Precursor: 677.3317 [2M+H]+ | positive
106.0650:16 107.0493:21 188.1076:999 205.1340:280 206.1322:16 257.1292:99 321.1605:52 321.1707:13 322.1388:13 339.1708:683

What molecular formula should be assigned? C20H22N2O3. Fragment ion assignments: 339.1708 C20H23N2O3+, 321.1605 C20H21N2O2+, 257.1292 C15H17N2O2+, 205.1340 C12H17N2O+, 188.1076 C12H14NO+. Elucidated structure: O=C(Cc1ccccc1O)NCc1cccc(NC(=O)C2CCC2)c1. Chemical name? N-(3-{[2-(2-hydroxyphenyl)acetamido]methyl}phenyl)cyclobutanecarboxamide. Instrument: Bruker timsTOF Pro 2. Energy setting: stepped 20/40/60 eV. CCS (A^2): 259.5.
